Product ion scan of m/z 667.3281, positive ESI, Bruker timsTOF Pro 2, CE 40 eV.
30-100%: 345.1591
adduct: [2M+Na]+
formula: C17H23FN2O3
